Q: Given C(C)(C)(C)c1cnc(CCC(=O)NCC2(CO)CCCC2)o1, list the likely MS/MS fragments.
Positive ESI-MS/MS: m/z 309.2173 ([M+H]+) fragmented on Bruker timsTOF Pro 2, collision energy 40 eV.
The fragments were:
Strong (over 30%):
81.071 [C6H9+]	98.097 [C6H12N+]	100.040 [C4H6NO2+]	179.119 [C10H15N2O+]	180.103 [C10H14NO2+]
Medium (5 to 30%):
79.055 [C6H7+]	95.086 [C7H11+]	96.084	134.097 [C9H12N+]	138.092 [C8H12NO+]	152.108 [C9H14NO+]	162.092 [C10H12NO+]	291.208 [C17H27N2O2+]
Weak (up to 5%):
77.040 [C6H5+]	112.040 [C5H6NO2+]
CCS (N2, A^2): 184.3
